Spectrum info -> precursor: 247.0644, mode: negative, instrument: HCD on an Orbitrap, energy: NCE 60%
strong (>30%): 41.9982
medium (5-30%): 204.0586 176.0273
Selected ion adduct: [M-H]-
Which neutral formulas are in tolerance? C13H13ClN2O (+0.1 ppm), C6H12F4N4S (-0.8 ppm), C11H9FN4O2 (+2.9 ppm); 11 CHNOPSFCl formulas within 5 ppm
Empirical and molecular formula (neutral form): C13H13ClN2O
Are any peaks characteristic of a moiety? 41.9982 = cyanate
Can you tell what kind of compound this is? Indoles and derivatives / Carbazoles
Molecular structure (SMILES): NC(=O)C1CCCc2c1[nH]c1ccc(Cl)cc21
